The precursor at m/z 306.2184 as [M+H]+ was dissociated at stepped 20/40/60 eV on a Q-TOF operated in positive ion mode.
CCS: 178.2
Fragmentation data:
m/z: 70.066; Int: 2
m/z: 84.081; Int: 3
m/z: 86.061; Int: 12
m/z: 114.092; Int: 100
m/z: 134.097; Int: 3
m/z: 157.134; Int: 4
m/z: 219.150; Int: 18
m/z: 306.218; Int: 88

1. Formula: C17H27N3O2
2. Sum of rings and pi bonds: 6
3. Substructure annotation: amide, tertiary amine, benzene ring, morpholine
4. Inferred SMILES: CCc1cccc(NC(=O)CN(C)CCN2CCOCC2)c1
